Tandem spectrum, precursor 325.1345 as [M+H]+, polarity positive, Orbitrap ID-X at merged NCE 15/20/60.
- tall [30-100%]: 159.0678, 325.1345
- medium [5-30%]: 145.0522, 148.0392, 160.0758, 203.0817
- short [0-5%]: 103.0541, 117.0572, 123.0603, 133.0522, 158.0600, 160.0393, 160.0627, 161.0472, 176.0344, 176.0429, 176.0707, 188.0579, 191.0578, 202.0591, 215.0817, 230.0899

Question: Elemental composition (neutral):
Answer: C19H17FN2O2
Question: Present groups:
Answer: amide; methoxy; benzene ring; pyridine; aryl fluoride
Question: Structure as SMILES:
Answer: COc1ccc2nccc(C(=O)NCCc3ccc(F)cc3)c2c1
